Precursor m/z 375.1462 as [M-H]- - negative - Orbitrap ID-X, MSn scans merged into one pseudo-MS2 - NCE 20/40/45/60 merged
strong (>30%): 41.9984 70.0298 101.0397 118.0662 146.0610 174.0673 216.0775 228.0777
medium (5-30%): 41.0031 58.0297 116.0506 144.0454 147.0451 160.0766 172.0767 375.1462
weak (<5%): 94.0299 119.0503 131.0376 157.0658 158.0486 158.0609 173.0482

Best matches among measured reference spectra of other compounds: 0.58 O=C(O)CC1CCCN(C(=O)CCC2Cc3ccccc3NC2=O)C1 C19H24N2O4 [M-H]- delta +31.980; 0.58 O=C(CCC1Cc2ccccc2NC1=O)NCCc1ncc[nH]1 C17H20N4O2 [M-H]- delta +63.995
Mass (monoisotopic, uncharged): 376.1535
Candidate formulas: C21H20N4O3 (-0.2 ppm), C13H21F5N4O3 (+0.3 ppm), C14H30Cl2N2O5 (+0.8 ppm); 50 CHNOPSFCl formulas within 5 ppm
Give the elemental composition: C21H20N4O3
Assign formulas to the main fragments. 228.0777 C12H10N3O2-, 216.0775 C11H10N3O2-, 174.0673 C9H8N3O-, 146.0610 C9H8NO-, 118.0662 C8H8N-
2D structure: O=C(CCC1Cc2ccccc2NC1=O)Nc1c(-c2ccccc2)[nH][nH]c1=O
Known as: 3-(2-oxo-1,2,3,4-tetrahydroquinolin-3-yl)-N-(3-oxo-5-phenyl-2,3-dihydro-1H-pyrazol-4-yl)propanamide
